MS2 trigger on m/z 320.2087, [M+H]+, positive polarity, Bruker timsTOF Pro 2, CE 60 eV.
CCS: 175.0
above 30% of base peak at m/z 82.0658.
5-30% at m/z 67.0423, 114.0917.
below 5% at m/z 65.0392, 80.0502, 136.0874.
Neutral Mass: 319.2008
Precursor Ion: C16H26N5O2+
Fragments: 114.0917 C6H12NO+, 82.0658 C5H8N+, 67.0423 C4H5N+
Formula: C16H25N5O2
Rdbe: 7
Groups: amide, methoxy, tertiary amine, aniline nitrogen, piperazine, pyrrolidine, pyrimidine
Smiles: COC1CC(C(=O)N2CCN(c3ccnc(C)n3)CC2)N(C)C1
